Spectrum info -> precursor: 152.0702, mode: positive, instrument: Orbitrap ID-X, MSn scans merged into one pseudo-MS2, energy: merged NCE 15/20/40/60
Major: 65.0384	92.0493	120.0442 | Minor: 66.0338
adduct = [M+H]+
candidate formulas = C8H9NO2 (-2.7 ppm), C3H10ClN5 (+3.0 ppm)
formula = C8H9NO2
fragments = 120.0442 C7H6NO+, 92.0493 C6H6N+
class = Benzene and substituted derivatives
groups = ester, methoxy, aniline nitrogen, benzene ring
smiles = COC(=O)c1ccccc1N
name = Methyl anthranilate
reported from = Brassica rapa
